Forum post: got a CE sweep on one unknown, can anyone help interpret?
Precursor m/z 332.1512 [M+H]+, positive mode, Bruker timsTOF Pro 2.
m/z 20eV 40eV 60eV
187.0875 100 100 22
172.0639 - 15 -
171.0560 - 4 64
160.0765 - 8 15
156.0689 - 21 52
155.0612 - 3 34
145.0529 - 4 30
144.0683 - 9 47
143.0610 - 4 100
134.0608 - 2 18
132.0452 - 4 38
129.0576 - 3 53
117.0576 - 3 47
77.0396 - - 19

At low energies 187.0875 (C11H11N2O+) dominates the spectrum; 143.0610 (C9H7N2+) does so at high energies.
Label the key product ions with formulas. 187.0875 C11H11N2O+; 171.0560 C10H7N2O+; 156.0689 C10H8N2+; 155.0612 C10H7N2+; 144.0683 C9H8N2+; 143.0610 C9H7N2+; 77.0396 C6H5+. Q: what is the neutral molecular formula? C19H17N5O. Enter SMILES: c1(OC)ccc(-n2ccc(CNc3cnc4ccccc4n3)n2)cc1. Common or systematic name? N-{[1-(4-methoxyphenyl)-1H-pyrazol-3-yl]methyl}quinoxalin-2-amine.
